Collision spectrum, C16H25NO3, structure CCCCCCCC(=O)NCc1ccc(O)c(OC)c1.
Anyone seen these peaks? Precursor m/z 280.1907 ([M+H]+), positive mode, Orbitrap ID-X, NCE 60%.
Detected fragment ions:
MZ I Annotation
57.0696 5 C4H9+
79.0539 2 C6H7+
94.0409 10 C6H6O+
122.0359 28 C7H6O2+
137.0594 100 C8H9O2+
